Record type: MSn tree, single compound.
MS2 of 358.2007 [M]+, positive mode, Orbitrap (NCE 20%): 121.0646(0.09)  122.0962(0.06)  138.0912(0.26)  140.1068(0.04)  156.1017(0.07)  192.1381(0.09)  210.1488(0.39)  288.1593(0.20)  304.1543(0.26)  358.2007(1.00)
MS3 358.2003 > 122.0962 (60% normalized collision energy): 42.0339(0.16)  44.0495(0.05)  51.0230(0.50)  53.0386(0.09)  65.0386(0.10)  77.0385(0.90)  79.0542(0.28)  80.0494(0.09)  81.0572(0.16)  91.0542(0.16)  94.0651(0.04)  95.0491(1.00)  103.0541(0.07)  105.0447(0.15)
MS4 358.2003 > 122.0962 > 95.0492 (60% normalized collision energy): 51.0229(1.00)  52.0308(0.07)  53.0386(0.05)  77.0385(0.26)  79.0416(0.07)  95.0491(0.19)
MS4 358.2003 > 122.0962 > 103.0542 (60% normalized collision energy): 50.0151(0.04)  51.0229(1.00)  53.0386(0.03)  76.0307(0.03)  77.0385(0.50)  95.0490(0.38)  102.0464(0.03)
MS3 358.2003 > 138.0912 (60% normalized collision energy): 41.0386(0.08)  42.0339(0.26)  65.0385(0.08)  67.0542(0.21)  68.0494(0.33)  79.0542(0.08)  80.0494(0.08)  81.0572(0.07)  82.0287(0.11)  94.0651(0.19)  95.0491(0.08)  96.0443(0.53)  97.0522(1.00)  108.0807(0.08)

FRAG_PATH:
C21H28NO4+ -(C13H16O4)-> C8H12N+ -(H5N)-> C8H7+
C21H28NO4+ -(C13H16O3)-> C8H12NO+
Question: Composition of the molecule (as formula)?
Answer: C21H28NO4+
Question: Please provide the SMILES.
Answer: C[N+]1(CC2CC2)C2CC(OC(=O)C(CO)c3ccccc3)CC1C1OC12
Question: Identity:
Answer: cimetropium
